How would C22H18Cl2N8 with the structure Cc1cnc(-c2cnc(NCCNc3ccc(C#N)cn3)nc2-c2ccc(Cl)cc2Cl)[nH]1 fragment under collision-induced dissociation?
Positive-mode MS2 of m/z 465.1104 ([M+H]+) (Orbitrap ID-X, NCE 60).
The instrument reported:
(119.060 137) [C7H7N2+]
(120.056 31) [C6H6N3+]
(121.040 43)
(144.056 25) [C8H6N3+]
(146.071 1000) [C8H8N3+]
(242.048 36)
(257.059 44)
(269.059 63) [C14H10ClN4+]
(283.075 71) [C15H12ClN4+]
(284.071 204)
(310.087 130)
(320.048 25) [C14H12Cl2N5+]
